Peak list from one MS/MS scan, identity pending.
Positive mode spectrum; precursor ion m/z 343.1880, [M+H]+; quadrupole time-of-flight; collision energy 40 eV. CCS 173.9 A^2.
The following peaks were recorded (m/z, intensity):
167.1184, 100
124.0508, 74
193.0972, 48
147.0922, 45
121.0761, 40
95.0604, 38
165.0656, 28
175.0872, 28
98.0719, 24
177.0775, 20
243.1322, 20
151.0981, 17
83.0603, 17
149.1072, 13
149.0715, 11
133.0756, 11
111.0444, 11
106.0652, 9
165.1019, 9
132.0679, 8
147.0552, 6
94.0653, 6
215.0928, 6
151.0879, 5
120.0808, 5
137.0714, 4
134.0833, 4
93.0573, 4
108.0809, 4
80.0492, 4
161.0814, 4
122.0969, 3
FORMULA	C17H22N6O2
SMILES	Cc1cc(NC(=O)C2CCCOC2c2ccnn2C)nn1CCC#N
